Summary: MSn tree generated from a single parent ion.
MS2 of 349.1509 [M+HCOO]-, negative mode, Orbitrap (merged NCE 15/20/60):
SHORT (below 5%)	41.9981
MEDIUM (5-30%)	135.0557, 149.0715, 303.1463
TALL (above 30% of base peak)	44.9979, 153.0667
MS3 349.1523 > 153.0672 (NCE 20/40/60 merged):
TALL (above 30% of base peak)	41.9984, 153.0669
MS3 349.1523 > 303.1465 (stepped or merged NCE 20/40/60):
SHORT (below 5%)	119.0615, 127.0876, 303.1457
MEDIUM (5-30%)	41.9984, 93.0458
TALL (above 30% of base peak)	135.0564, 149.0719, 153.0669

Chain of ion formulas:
C16H21N4O5- -(C9H12N2O3)-> C7H9N2O2-
C16H21N4O5- -(CH2O2)-> C15H19N4O3-
Question: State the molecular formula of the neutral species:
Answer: C15H20N4O3
Question: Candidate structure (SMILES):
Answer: NC(=O)C1CCCCN1C(=O)Cn1cnc2c(c1=O)CCC2
